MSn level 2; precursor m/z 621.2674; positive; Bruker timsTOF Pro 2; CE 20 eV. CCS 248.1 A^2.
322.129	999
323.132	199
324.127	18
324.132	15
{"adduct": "[2M+Na]+", "formula": "C15H17N5O2"}
